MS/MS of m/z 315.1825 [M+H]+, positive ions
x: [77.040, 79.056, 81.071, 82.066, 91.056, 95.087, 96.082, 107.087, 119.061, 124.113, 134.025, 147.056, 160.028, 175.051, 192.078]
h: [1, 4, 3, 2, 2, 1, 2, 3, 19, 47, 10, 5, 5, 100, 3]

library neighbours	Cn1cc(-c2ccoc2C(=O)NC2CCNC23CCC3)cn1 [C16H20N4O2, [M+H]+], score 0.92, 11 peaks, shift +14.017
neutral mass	314.1743
formula	C17H22N4O2
precursor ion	C17H23N4O2+
fragments	192.078 C9H10N3O2+; 175.051 C9H7N2O2+; 160.028 C8H4N2O2+; 147.056 C8H7N2O+; 134.025 C7H4NO2+; 124.113 C8H14N+; 119.061 C7H7N2+; 79.056 C6H7+
groups	amide; primary amine; furan; pyrazole
smiles	Cn1cc(-c2ccoc2C(=O)NC2CCC3(CC2)CC3N)cn1
instrument	Bruker timsTOF Pro 2
collision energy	40 eV
ccs	175.0
